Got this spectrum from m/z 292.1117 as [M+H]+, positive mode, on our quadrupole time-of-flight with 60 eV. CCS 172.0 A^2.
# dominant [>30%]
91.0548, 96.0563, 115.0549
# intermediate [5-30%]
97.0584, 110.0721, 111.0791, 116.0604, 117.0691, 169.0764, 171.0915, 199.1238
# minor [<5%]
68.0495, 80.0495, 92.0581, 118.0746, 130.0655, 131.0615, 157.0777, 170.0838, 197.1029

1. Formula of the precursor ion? C14H18N3O2S+
2. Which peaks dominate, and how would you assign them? 117.0691 C9H9+; 115.0549 C9H7+; 110.0721 C5H8N3+; 96.0563 C4H6N3+; 91.0548 C7H7+
3. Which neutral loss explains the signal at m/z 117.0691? C5H9N3O2S
4. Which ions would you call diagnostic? 91.0548 = benzyl/tropylium
5. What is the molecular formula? C14H17N3O2S
6. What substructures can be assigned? aniline nitrogen, sulfonamide, benzene ring, pyrazole
7. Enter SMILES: CCc1cc(NS(=O)(=O)c2ccc3c(c2)CCC3)[nH]n1
